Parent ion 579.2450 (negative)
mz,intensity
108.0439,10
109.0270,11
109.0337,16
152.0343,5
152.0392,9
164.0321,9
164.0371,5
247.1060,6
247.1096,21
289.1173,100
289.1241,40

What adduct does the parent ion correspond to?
[2M-H]-
Best-fit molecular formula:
C15H18N2O4
Which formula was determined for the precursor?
C30H35N4O8-
What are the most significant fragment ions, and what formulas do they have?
247.1096 C13H15N2O3-; 164.0371 C8H6NO3-; 152.0343 C7H6NO3-; 108.0439 C6H6NO-
Assigned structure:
N(CC(C)c1c(C)noc1C)C(=O)c1cc(O)cc(O)c1
Instrument:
Bruker timsTOF Pro 2
Collision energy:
60 eV
CCS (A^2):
230.9
